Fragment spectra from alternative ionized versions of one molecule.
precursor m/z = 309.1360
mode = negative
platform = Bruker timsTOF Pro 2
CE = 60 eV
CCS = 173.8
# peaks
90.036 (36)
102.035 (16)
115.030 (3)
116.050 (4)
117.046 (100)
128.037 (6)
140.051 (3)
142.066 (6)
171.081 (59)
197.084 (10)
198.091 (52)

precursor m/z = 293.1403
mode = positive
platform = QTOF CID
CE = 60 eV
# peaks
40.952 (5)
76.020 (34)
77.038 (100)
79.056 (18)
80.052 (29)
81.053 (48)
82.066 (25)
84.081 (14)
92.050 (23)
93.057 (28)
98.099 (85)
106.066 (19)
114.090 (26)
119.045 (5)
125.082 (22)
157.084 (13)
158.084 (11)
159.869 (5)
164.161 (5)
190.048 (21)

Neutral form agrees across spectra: 310.1433 from 309.1360 as [M-H]-; 310.1436 from 293.1403 as [M+H-H2O]+.
Q: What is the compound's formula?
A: C17H18N4O2
Q: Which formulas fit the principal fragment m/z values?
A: from the [M-H]- precursor, 197.084 C11H9N4-, 171.081 C12H11O-, 142.066 C10H8N-, 102.035 C7H4N-, 90.036 C6H4N-
Q: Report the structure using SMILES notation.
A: OCc1ccc(CNc2cccc(-c3nc(C4CC4)n[nH]3)c2)o1
